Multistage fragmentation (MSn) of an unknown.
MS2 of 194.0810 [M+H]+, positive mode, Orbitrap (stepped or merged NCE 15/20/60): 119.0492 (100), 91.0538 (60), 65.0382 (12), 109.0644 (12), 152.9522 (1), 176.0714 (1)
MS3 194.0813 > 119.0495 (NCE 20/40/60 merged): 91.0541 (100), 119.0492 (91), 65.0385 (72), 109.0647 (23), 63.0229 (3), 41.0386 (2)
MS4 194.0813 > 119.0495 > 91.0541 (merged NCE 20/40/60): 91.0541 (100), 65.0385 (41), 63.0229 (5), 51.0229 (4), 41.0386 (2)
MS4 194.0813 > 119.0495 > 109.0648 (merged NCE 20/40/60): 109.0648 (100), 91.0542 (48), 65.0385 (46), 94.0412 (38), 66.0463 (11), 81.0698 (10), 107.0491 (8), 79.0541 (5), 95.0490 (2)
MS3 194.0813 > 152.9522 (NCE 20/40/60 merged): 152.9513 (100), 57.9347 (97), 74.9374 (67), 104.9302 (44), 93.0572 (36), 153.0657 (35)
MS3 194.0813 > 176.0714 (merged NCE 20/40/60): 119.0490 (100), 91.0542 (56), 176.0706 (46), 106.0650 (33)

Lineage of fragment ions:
C10H12NO3+ -(C2H5NO2)-> C8H7O+ -(CO)-> C7H7+
C10H12NO3+ -(H2O)-> C10H10NO2+
Q: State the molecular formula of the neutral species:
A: C10H11NO3
Q: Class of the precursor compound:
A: Organic acids and derivatives > Carboxylic acids and derivatives
Q: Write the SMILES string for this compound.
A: O=C(NCC(=O)O)c1ccc(C)cc1
Q: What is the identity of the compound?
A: 4-Methylhippuric acid
